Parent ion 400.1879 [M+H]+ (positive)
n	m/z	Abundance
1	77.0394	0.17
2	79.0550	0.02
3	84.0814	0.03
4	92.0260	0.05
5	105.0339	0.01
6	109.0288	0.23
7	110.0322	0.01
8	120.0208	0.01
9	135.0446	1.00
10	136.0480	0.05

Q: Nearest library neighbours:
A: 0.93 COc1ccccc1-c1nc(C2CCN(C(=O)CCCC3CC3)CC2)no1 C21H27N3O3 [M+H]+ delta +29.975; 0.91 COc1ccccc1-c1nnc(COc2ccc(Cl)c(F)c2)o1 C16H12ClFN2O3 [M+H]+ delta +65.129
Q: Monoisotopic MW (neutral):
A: 399.1794
Q: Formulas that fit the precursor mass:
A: C21H25N3O5 (+3.0 ppm), C13H29N5O7S (+4.6 ppm), C13H28Cl2FN9 (-5.6 ppm), C18H26F5NO3 (-6.7 ppm), C25H25N3S (+9.3 ppm); 90 CHNOPSFCl formulas within 10 ppm
Q: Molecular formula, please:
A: C21H25N3O5
Q: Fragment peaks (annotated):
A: 135.0446 C8H7O2+; 109.0288 C6H5O2+; 77.0394 C6H5+
Q: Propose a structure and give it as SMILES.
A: c1cc(C(=O)NC2CCN(C(=O)CNC(=O)c3ccccc3OC)CC2)c(C)o1
Q: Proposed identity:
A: N-(1-{2-[(2-methoxyphenyl)formamido]acetyl}piperidin-4-yl)-2-methylfuran-3-carboxamide
Q: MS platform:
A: Bruker timsTOF Pro 2
Q: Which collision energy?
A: 60 eV
Q: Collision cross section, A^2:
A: 196.0
